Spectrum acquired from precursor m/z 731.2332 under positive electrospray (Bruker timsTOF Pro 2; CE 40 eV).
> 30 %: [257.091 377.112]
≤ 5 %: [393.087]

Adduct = [2M+Na]+
Neutral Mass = 354.1216
Formula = C19H18N2O5
Rdbe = 12
Groups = amide, phenol, benzene ring, pyrrolidine
Name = N-(1,3-dioxaindan-5-yl)-1-(2-hydroxybenzoyl)pyrrolidine-2-carboxamide
Smiles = O=C(Nc1ccc2c(c1)OCO2)C1CCCN1C(=O)c1ccccc1O
